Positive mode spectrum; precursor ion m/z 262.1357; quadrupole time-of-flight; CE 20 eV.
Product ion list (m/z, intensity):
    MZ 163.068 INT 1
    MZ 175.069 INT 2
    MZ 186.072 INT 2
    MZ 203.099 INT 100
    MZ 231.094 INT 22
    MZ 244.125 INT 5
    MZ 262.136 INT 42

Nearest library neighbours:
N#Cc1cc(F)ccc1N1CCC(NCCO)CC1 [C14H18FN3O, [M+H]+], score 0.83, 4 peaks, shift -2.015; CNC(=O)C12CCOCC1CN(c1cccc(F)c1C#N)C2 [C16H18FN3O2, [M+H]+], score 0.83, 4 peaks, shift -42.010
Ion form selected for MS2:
[M+H]+
Monoisotopic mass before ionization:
261.1277
Which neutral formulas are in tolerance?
C6H18ClF2N7 (+1.5 ppm), C11H17F2N3O2 (-1.8 ppm), C14H16FN3O (+2.6 ppm), C8H18F3N3O3 (-6.1 ppm); 12 CHNOPSFCl formulas within 10 ppm
Formula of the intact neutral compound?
C14H16FN3O
For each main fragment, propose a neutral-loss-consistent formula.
244.125 C14H15FN3+, 231.094 C13H12FN2O+, 203.099 C12H12FN2+
Neutral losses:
H2O (water) to 244.125, CH5N (methylamine) to 231.094
Translate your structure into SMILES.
C1CCC(C(=O)NC)CN1c1cccc(F)c1C#N
